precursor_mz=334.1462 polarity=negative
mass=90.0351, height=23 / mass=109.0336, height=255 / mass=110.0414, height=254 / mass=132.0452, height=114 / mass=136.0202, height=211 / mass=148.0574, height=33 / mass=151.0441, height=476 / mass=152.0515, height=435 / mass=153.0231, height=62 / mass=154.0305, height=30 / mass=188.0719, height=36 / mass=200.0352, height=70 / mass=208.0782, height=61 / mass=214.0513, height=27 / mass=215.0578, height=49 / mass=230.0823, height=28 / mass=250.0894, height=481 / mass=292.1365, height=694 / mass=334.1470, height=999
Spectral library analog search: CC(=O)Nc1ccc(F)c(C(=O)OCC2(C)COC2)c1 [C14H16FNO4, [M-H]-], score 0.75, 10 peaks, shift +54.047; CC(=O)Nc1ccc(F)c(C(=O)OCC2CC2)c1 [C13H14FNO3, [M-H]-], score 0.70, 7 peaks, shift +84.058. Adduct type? [M-H]-. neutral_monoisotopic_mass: 335.1533. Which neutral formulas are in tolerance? C18H22FNO4 (+0.6 ppm), C15H27Cl2N3O (+1.1 ppm), C8H23F2N7O3S (-4.9 ppm), C14H18FN7O2 (+8.6 ppm), C18H23ClFN3 (-8.9 ppm); 41 CHNOPSFCl formulas within 10 ppm. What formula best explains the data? C18H22FNO4. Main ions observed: 292.1365 C16H19FNO3-, 250.0894 C13H13FNO3-, 152.0515 C8H7FNO-, 151.0441 C8H6FNO-, 136.0202 C7H3FNO-, 132.0452 C8H6NO-, 110.0414 C6H5FN-, 109.0336 C6H4FN-. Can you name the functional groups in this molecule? ester, amide, benzene ring, aryl fluoride. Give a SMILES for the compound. CC(=O)Nc1ccc(F)c(C(=O)OC2C3CCCOC3C2(C)C)c1. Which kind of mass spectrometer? Bruker timsTOF Pro 2. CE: 40 eV. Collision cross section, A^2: 187.1.
